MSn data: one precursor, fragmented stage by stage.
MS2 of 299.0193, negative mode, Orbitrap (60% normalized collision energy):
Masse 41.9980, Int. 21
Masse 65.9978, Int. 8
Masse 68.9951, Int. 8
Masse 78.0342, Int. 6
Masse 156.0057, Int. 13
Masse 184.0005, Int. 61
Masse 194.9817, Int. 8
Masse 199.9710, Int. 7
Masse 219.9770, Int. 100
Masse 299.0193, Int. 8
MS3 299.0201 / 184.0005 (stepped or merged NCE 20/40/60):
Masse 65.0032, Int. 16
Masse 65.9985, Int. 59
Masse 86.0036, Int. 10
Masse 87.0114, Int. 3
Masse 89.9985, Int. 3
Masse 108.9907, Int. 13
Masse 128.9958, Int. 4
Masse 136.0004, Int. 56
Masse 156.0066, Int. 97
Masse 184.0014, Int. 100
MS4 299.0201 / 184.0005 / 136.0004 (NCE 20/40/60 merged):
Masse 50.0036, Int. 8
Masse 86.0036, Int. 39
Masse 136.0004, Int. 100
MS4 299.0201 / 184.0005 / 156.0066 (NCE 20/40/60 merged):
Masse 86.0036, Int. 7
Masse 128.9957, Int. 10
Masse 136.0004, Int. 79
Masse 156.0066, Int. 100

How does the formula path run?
C13H7ClF3N2O-, minus C5H6ClN gives C8HF3NO-, minus CO gives C7HF3N-
Question: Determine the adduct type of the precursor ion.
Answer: [M-H]-
Question: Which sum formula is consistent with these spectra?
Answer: C13H8ClF3N2O
Question: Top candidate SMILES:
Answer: O=C(Nc1cc(Cl)ccc1C(F)(F)F)c1ccncc1
